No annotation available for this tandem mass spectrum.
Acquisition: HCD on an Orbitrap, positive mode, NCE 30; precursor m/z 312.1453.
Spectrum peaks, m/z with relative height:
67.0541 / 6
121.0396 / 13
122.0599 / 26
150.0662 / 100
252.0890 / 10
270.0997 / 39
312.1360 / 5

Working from [M+H]+: M = 312.1453 - 1.0073 = 311.1380 Da.
Candidate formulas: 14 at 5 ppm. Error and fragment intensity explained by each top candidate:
C16H17N5O2 -0.6 ppm, 100%
C11H18ClN9 +2.1 ppm, 80%
C10H23Cl2N7 -3.8 ppm, 95%
C13H18FN5O3 -4.3 ppm, 100%
Rather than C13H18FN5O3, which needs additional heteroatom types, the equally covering C16H17N5O2 is selected (-0.6 ppm, RDBE 11).
With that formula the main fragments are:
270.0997 C13H12N5O2+, loss of propene (C3H6)
252.0890 C13H10N5O+, loss of C3H8O
150.0662 C7H8N3O+, loss of C9H10N2O
121.0396 C6H5N2O+, loss of C10H13N3O
Fragmentation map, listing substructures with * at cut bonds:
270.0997 *n1nc(-c2ccco2)cc1NC(=O)Cc1cncnc1
150.0662 *C(=O)Nc1cc(*)nn1C(C)C
121.0396 *C(=O)Cc1cncnc1
We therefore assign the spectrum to CC(C)n1nc(-c2ccco2)cc1NC(=O)Cc1cncnc1, a compound of formula C16H17N5O2.
